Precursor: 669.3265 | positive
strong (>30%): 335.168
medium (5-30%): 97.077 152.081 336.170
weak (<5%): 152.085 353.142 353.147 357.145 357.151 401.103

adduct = [2M+H]+
formula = C17H20F2N4O
fragments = 335.168 C17H21F2N4O+; 152.081 C7H10N3O+; 97.077 C5H9N2+
smiles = Fc1cc(F)ccc1CN(C(=O)NCc1cnn(C)c1C)C1CC1
name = 1-cyclopropyl-1-[(2,4-difluorophenyl)methyl]-3-[(1,5-dimethyl-1H-pyrazol-4-yl)methyl]urea
instrument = Bruker timsTOF Pro 2
collision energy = 20/40/60 eV combined
ccs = 236.1
